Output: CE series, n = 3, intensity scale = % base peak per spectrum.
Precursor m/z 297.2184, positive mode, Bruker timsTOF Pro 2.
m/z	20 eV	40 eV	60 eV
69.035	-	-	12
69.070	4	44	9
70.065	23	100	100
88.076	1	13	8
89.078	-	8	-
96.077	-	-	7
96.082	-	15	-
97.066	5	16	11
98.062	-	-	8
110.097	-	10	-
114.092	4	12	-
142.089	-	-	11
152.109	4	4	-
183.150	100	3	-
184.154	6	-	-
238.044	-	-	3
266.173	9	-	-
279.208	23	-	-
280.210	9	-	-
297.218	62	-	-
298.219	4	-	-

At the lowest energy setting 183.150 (C10H19N2O+) is the base peak; at the highest, 70.065 (C4H8N+) is.
ADDUCT	[M+H]+
FRAGMENTS	279.208 C16H27N2O2+, 183.150 C10H19N2O+, 114.092 C6H12NO+, 110.097 C7H12N+, 97.066 C6H9O+, 96.082 C6H10N+, 88.076 C4H10NO+, 70.065 C4H8N+
FORMULA	C16H28N2O3
SMILES	CN(CC(O)CNC(=O)C1(C)CCC1)C(=O)C1(C)CCC1
